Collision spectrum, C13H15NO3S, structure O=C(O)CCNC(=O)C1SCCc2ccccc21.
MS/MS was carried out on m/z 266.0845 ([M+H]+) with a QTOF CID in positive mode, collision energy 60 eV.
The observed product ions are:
{"Mz": [89.039,91.055,105.070,115.055,116.062,134.019,149.043],
 "intensity": [2.7,4.1,2.1,100.0,35.4,17.7,14.9],
 "label": ["C7H5+","C7H7+","C8H9+","C9H7+","C9H8+","C8H6S+","C9H9S+"]}
